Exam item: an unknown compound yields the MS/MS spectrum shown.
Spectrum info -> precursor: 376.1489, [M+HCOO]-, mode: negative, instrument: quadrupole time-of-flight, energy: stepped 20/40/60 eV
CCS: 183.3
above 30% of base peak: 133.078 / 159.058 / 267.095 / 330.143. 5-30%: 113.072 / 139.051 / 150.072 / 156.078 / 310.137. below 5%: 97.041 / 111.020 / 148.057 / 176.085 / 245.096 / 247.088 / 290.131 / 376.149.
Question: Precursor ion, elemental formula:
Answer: C16H21F3N3O4-
Question: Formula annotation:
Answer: C15H20F3N3O2
Question: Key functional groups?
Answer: amide, urea, benzene ring, aryl fluoride
Question: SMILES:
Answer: CC(NC(=O)NCC(C)c1ccc(F)cc1F)C(=O)NCCF
Question: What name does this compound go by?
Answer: 2-({[2-(2,4-difluorophenyl)propyl]carbamoyl}amino)-N-(2-fluoroethyl)propanamide
